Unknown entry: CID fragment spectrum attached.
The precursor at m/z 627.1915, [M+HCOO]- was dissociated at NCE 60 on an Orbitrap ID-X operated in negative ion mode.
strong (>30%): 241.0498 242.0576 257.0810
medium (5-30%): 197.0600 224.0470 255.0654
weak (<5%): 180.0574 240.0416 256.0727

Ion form [M+HCOO]-; neutral M computed as 627.1915 - 44.9982 = 582.1933.
My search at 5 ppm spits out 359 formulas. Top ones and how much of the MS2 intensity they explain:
C34H27N6O2P 0.0 ppm, 100%
C35H27ClN6O -0.3 ppm, 100%
C24H26N10O8 -0.4 ppm, 100%
C27H34O14 -2.7 ppm, 100%
Result: C27H34O14 (-2.7 ppm, RDBE 11). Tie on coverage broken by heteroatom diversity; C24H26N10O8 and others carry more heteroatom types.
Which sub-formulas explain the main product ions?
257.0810 C15H13O4-, loss of C13H22O12
256.0727 C15H12O4-, loss of C13H23O12
255.0654 C15H11O4-, loss of C13H24O12
242.0576 C14H10O4-, loss of C14H25O12
241.0498 C14H9O4-, loss of C14H26O12
Substructures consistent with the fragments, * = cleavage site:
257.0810 *Oc1cc(O)cc(C=Cc2ccc(O*)c(OC)c2)c1
256.0727 *Oc1cc(O)cc(C=Cc2ccc(O*)c(OC)c2)c1
255.0654 *Oc1cc(O)cc(C=Cc2ccc(O*)c(OC)c2)c1
How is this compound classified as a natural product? Shikimates and Phenylpropanoids; Stilbenoids
Verdict: Gnetifolin K, formula C27H34O14, SMILES COc1cc(C=Cc2cc(O)cc(OC3OC(CO)C(O)C(O)C3O)c2)ccc1OC1OC(CO)C(O)C(O)C1O.
